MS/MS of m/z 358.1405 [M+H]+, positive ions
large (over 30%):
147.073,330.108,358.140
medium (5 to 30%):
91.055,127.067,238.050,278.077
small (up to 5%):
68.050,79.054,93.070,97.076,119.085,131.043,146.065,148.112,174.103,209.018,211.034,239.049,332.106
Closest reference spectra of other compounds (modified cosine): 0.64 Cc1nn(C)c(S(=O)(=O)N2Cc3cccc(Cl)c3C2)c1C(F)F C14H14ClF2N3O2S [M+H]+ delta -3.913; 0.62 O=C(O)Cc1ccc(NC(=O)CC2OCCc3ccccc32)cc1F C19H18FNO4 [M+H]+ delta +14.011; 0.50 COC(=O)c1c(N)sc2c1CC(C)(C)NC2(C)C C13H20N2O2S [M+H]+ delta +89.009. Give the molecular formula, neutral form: C16H21F2N3O2S. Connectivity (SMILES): Cc1nn(C)c(S(=O)(=O)N2CC3C4C=CC(CC4)C3C2)c1C(F)F. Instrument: Bruker timsTOF Pro 2. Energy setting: 40 eV. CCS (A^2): 176.8.
